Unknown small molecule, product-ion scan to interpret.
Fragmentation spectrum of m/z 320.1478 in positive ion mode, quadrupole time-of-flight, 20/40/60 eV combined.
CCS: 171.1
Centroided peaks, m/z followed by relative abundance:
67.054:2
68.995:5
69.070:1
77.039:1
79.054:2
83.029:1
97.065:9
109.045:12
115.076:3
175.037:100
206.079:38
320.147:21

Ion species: [M+H]+. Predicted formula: C15H20F3NO3. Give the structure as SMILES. CN(Cc1ccc(OC(F)(F)F)cc1)C1(CO)CCOCC1.
